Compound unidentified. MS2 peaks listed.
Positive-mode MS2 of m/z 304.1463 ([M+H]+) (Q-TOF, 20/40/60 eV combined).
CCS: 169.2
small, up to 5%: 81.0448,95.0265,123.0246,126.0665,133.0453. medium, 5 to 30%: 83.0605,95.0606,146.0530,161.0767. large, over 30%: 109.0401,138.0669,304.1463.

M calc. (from [M+H]+): 304.1463 - 1.0073 = 303.1390 Da
Accurate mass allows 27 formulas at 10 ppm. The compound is C16H18FN3O2 (+2.4 ppm, 9 rings plus double bonds).
Fragment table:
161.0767 C11H10F+, loss of C5H9N3O2
146.0530 C10H7F+, loss of C6H12N3O2
109.0401 C5H5N2O+, loss of C11H14FNO
83.0605 C4H7N2+, loss of C12H12FNO2
Proposed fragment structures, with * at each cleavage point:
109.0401 *C(=O)c1ccnn1C
83.0605 *c1ccnn1C
Hence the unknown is Cn1nccc1C(=O)NCC1CCOC1c1ccc(F)cc1, corresponding to C16H18FN3O2.
